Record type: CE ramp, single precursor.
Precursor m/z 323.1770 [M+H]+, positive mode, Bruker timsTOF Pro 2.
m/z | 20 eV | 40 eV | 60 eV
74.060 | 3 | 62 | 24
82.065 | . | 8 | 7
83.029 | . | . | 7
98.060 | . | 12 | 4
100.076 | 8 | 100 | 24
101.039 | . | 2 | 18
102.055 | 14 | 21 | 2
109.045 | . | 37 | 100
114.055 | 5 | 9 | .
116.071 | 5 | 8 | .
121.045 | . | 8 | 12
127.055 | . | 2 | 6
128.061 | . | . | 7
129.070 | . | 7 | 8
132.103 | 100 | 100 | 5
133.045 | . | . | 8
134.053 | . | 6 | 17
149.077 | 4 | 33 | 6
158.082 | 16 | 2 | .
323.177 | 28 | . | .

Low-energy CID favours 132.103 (C6H14NO2+), whereas high-energy CID favours 109.045 (C7H6F+).
Question: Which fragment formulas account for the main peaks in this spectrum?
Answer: 158.082 C7H12NO3+; 149.077 C10H10F+; 134.053 C9H7F+; 132.103 C6H14NO2+; 121.045 C8H6F+; 109.045 C7H6F+; 102.055 C4H8NO2+; 101.039 C8H5+
Question: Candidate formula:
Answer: C17H23FN2O3
Question: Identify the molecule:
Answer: N-{[1-(2-fluorophenyl)cyclopropyl]methyl}-2-(methoxymethyl)morpholine-4-carboxamide
Question: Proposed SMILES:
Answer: N(CC1(c2ccccc2F)CC1)C(=O)N1CCOC(COC)C1
